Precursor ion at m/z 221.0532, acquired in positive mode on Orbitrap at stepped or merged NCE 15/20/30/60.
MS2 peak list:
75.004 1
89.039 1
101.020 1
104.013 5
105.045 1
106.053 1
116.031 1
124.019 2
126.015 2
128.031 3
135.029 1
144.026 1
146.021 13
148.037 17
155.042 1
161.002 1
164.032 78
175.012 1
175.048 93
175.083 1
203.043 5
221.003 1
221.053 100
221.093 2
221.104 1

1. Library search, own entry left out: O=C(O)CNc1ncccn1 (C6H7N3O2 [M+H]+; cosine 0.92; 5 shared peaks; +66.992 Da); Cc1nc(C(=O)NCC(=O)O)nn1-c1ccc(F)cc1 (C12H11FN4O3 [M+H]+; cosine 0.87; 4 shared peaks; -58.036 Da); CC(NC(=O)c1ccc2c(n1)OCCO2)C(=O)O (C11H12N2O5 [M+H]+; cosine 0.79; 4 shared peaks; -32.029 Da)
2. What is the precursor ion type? [M+H]+
3. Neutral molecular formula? C8H7F3N2O2
4. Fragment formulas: 175.048 C7H6F3N2+, 148.037 C6H5F3N+, 146.021 C6H3F3N+
5. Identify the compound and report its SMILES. c1(NCC(=O)O)ccc(C(F)(F)F)cn1
